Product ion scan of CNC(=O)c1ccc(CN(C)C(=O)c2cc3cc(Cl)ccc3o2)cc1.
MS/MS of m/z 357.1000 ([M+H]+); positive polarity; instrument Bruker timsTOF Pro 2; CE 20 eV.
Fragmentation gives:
LARGE (above 30% of base peak): [357.101 148.077]
MEDIUM (5-30%): [120.082 326.059 300.079]
SMALL (below 5%): [178.990 192.021 222.032]
CCS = 192.7
